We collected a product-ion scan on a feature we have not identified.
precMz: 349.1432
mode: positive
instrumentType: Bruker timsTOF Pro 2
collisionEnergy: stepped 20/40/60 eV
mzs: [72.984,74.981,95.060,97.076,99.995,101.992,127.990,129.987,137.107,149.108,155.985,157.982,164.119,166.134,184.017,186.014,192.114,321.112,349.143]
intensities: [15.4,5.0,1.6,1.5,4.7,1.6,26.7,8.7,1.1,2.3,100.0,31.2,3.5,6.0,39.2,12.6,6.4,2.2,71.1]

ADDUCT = [M+H]+
NEUTRAL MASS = 348.1353
PRECURSOR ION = C17H22ClN4O2+
FRAGMENTS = 184.017 C8H7ClNO2+, 166.134 C9H16N3+, 155.985 C6H3ClNO2+, 127.990 C5H3ClNO+, 99.995 C4H3ClN+
FORMULA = C17H21ClN4O2
RDBE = 9
GROUPS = amide; pyridine; piperidine; pyrazole; aryl chloride
SMILES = CCOc1ncc(C(=O)N2CCCC(c3cc(C)[nH]n3)C2)cc1Cl
